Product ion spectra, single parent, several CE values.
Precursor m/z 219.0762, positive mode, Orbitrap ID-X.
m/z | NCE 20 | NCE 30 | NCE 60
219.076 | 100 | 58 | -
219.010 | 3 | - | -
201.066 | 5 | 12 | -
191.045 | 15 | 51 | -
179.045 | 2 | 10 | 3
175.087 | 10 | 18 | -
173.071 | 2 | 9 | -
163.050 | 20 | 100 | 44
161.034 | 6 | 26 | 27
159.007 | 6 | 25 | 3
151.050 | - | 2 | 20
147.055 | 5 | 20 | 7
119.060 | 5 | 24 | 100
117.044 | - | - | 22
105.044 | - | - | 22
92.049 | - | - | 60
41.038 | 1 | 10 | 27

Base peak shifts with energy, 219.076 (C11H11N2O3+) first, then 119.060 (C7H7N2+) at the top of the ramp.
ADDUCT	[M+H]+
FRAGMENTS	201.066 C11H9N2O2+, 191.045 C9H7N2O3+, 179.045 C8H7N2O3+, 175.087 C10H11N2O+, 163.050 C8H7N2O2+, 161.034 C8H5N2O2+, 151.050 C7H7N2O2+, 147.055 C8H7N2O+
FORMULA	C11H10N2O3
SMILES	O=C(O)c1ccc2[nH]c(=O)n(C3CC3)c2c1
